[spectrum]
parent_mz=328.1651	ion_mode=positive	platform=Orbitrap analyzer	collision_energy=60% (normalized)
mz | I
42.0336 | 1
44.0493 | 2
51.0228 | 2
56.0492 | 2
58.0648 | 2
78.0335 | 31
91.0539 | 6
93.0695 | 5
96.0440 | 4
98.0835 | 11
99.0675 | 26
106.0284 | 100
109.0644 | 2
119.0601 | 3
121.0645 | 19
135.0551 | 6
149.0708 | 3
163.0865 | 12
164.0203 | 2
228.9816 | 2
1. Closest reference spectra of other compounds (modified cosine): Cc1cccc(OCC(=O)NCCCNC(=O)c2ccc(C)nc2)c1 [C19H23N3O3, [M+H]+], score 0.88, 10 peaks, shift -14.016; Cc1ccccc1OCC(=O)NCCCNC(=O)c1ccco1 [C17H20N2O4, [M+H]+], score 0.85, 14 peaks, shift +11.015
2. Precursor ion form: [M+H]+
3. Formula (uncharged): C18H21N3O3
4. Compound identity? N-[3-(2-p-Tolyloxy-acetylamino)-propyl]-nicotinamide
5. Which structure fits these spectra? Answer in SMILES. c1ccc(C(=O)NCCCNC(=O)COc2ccc(C)cc2)cn1
